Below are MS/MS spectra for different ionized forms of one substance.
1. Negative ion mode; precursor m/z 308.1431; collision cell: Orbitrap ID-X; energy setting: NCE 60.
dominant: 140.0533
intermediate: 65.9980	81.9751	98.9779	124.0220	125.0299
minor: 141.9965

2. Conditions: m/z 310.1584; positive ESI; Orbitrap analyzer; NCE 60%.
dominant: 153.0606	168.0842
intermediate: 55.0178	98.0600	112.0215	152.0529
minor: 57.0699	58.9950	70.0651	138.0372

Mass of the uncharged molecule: 309.1504 from 308.1431 as [M-H]-; 309.1511 from 310.1584 as [M+H]+.
Molecular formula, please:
C15H23N3O2S
Fragmentation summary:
from the [M-H]- precursor, 140.0533 C7H10NS-, 125.0299 C6H7NS-, 124.0220 C6H6NS-, 81.9751 C3NS-, 65.9980 C3NO-
Proposed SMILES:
CC(NC(=O)C1CCCC(=O)N1)c1nc(C(C)(C)C)cs1
